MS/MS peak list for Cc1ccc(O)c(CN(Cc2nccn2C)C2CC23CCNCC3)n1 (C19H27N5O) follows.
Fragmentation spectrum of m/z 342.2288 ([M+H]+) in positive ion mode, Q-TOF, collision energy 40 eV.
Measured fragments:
strong (>30%): 95.061 [C5H7N2+]
medium (5-30%): 83.061 [C4H7N2+] 96.082 [C6H10N+] 108.082 [C7H10N+] 110.097 [C7H12N+] 112.088 [C5H10N3+] 122.061 [C7H8NO+] 139.124 [C8H15N2+] 221.177 [C12H21N4+]
weak (<5%): 94.066 [C6H8N+] 122.097 [C8H12N+] 151.087 [C8H11N2O+] 204.150 [C12H18N3+] 217.134 [C13H17N2O+]
Ion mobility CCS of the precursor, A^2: 177.5
